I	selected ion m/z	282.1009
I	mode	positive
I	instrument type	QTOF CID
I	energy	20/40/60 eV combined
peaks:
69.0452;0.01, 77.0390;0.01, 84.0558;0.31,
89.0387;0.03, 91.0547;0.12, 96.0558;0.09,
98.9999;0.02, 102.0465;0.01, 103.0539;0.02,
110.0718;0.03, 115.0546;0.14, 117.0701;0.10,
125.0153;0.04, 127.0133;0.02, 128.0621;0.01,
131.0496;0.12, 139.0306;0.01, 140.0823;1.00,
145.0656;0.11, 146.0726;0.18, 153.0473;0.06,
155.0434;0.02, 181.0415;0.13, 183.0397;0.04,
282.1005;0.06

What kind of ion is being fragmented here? [M+H]+
Provide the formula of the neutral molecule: C13H16ClN3O2
Give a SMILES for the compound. Cc1ccc(Cl)c(OCC(O)Cn2cc(C)nn2)c1
